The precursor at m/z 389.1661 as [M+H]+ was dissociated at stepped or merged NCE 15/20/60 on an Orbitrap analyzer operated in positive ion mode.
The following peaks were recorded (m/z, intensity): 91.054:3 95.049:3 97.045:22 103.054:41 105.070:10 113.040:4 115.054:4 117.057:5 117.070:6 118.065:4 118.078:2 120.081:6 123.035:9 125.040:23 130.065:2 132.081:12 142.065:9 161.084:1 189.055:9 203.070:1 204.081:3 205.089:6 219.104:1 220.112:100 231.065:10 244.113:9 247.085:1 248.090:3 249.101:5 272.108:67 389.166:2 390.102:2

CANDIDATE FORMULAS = C24H21FN2O2 (+0.3 ppm), C17H29N2O4PS (+0.7 ppm), C10H25ClN8O6 (+0.7 ppm), C10H29N8O2PS2 (-1.1 ppm), C21H22F2N2O3 (-2.6 ppm); 60 CHNOPSFCl formulas within 5 ppm
FORMULA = C24H21FN2O2
FRAGMENTS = 272.108 C16H15FNO2+; 220.112 C16H14N+; 125.040 C7H6FO+; 103.054 C8H7+; 97.045 C6H6F+
SMILES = c1cccc2[nH]cc(C(CNC(=O)COc3ccc(F)cc3)c3ccccc3)c12
